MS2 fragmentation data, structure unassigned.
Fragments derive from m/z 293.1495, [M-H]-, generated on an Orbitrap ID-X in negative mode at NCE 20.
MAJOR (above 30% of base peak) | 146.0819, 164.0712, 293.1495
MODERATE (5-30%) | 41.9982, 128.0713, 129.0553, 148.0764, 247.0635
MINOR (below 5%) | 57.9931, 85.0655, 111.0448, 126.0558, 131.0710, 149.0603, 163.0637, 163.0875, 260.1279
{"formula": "C15H22N2O4", "groups": "amide; benzene ring", "smiles": "Cc1cc(C)cc(C(=O)NOCCCCCC(=O)NO)c1"}
